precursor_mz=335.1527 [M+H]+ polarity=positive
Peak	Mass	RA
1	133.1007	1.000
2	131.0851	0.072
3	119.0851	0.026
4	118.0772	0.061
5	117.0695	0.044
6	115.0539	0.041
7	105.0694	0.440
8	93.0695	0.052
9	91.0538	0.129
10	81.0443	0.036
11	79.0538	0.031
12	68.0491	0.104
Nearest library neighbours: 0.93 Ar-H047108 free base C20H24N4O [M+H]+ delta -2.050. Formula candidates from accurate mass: C16H22N4O2S (-2.8 ppm), C8H24ClFN8OS (-3.6 ppm), C16H19FN4O3 (+3.9 ppm), C13H24Cl2N6 (+4.4 ppm); 29 CHNOPSFCl formulas within 5 ppm. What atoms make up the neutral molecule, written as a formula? C16H22N4O2S. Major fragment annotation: 133.1007 C10H13+, 131.0851 C10H11+, 118.0772 C9H10+, 117.0695 C9H9+, 68.0491 C4H6N+. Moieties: sulfonamide, benzene ring, pyrrolidine. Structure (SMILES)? Cc1cc(C)c(C)c(S(=O)(=O)N2CCC(n3ccnn3)C2)c1C. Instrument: Orbitrap ID-X. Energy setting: 60% (normalized).
